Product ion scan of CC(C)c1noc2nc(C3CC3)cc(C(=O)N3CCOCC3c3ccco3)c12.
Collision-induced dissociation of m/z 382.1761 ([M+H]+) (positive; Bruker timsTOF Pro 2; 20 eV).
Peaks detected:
Large (> 30 %): 230.0932 | Medium (5–30 %): 340.1303	382.1771	272.1404	272.1037 | Small (≤ 5 %): 258.0883	203.0704	244.1089
